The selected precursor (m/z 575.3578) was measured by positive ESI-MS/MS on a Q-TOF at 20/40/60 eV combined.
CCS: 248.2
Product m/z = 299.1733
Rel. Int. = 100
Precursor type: [2M+Na]+. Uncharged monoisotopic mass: 276.1838. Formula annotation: C16H24N2O2.
